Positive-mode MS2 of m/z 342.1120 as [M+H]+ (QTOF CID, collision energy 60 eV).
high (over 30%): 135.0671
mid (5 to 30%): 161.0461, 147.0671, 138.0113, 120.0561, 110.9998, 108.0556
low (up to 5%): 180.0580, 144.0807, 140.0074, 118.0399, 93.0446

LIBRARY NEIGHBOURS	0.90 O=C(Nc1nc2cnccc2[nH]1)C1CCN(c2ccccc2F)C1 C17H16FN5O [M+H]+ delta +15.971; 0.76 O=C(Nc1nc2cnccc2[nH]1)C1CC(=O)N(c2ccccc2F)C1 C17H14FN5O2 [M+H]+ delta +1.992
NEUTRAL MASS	341.1043
CANDIDATE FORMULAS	C8H18F3N3O8 (+0.4 ppm), C17H16ClN5O (+1.1 ppm), C11H17F6NO4 (-4.3 ppm), C10H18F2N5O4P (-5.1 ppm); 77 CHNOPSFCl formulas within 10 ppm
FORMULA	C17H16ClN5O
SMILES	c1cccc(Cl)c1N1CCC(C(=O)Nc2nc3cnccc3[nH]2)C1
